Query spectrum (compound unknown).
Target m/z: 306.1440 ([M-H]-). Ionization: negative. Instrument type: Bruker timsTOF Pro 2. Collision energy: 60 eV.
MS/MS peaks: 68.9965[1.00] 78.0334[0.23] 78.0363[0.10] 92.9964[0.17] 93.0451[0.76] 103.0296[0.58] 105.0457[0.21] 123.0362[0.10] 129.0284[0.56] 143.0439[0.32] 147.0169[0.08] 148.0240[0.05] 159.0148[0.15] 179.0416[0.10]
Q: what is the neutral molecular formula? C13H20F3N3O2. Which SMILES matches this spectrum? CCC(C)(C)NC(=O)Cn1cc(CCO)c(C(F)(F)F)n1.
